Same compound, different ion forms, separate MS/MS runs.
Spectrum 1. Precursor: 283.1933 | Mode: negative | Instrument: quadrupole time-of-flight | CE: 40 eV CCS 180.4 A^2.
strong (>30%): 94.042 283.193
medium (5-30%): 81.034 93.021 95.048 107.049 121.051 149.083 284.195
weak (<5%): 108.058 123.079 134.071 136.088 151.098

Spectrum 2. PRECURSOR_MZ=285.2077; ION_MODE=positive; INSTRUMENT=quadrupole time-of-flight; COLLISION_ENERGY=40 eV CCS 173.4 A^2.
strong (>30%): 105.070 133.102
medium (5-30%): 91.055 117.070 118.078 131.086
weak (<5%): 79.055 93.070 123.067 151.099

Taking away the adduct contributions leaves 284.2006 from 283.1933 as [M-H]-, 284.2004 from 285.2077 as [M+H]+.
Top-ranked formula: C17H24N4. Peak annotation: from the [M+H]+ precursor, 133.102 C10H13+, 118.078 C9H10+, 117.070 C9H9+, 105.070 C8H9+, 91.055 C7H7+. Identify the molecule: 1-{[4-(propan-2-yl)phenyl]methyl}-2-(1H-1,2,4-triazol-3-yl)piperidine. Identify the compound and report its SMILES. CC(C)c1ccc(CN2CCCCC2c2nc[nH]n2)cc1.
